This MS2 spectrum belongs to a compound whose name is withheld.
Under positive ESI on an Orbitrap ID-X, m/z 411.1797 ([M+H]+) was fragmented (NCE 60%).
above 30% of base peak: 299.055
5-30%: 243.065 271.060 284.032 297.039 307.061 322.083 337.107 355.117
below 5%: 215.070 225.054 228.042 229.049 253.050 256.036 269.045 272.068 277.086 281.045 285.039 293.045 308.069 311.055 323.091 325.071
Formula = C24H26O6
Class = Organoheterocyclic compounds > Benzopyrans
Name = 3-isomangostin
Smiles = c1(CC=C(C)C)c(OC)c(O)cc2oc3cc4c(c(O)c3c(=O)c12)CCC(C)(C)O4
Reported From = Garcinia mangostana, Garcinia morella and 1 more
